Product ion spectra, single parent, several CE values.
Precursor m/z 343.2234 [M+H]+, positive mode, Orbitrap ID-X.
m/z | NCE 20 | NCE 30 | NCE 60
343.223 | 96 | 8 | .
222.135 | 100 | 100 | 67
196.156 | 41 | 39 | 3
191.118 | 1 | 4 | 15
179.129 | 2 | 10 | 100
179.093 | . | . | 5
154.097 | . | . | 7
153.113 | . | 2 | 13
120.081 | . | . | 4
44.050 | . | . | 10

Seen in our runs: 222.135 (C10H16N5O+) tops the low-energy scan, 179.129 (C9H15N4+) tops the high-energy scan.
Label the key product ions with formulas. 222.135 C10H16N5O+; 196.156 C9H18N5+; 191.118 C11H15N2O+; 179.129 C9H15N4+; 153.113 C7H13N4+; 44.050 C2H6N+
Identify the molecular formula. C18H26N6O
2D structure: Cc1cc(N(C)C)nc(NCCNC(=O)Nc2ccc(C)c(C)c2)n1
